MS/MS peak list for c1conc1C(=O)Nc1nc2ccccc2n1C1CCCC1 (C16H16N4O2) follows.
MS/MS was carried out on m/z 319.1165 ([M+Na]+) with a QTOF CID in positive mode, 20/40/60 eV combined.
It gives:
92.0501 25
105.0453 40
117.0456 35 C7H5N2+
132.0561 145 C7H6N3+
160.0509 999 C8H6N3O+
228.1136 472 C13H14N3O+
319.1174 437 C16H16N4NaO2+
